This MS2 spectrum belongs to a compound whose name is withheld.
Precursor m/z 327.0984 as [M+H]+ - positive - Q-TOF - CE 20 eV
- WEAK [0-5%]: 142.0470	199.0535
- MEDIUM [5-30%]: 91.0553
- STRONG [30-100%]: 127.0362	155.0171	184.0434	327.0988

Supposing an [M+H]+ ion, M works out to 327.0984 - 1.0073 = 326.0911 Da.
Taking C15H16F2N2O2S from the 76 candidates at 10 ppm (+3.3 ppm error, RDBE 8).
The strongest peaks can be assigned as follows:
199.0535 C8H11N2O2S+, loss of C7H6F2
184.0434 C8H10NO2S+, loss of C7H7F2N
155.0171 C7H7O2S+, loss of C8H10F2N2
142.0470 C7H6F2N+, loss of C8H11NO2S
127.0362 C7H5F2+, loss of C8H12N2O2S
Structural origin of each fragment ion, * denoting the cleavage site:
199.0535 *NCc1cccc(S(=O)(=O)NC)c1
184.0434 *Cc1cccc(S(=O)(=O)NC)c1
155.0171 *Cc1cccc(S(*)(=O)=O)c1
142.0470 *NCc1cc(F)ccc1F
The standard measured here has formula C15H16F2N2O2S and structure CNS(=O)(=O)c1cccc(CNCc2cc(F)ccc2F)c1.
